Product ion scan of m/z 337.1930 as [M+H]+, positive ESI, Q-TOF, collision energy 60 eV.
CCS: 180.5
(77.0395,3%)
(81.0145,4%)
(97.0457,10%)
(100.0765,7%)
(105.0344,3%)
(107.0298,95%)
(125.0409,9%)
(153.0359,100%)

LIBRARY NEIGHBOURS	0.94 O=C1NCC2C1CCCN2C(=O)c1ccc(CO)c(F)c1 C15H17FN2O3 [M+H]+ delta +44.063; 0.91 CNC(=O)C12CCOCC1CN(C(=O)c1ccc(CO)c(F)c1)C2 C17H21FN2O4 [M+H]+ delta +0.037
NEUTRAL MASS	336.1849
FORMULA	C18H25FN2O3
PRECURSOR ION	C18H26FN2O3+
FRAGMENTS	153.0359 C8H6FO2+; 107.0298 C7H4F+; 97.0457 C6H6F+
SMILES	O=C(c1ccc(CO)c(F)c1)N1CCCC(CN2CCOCC2)C1
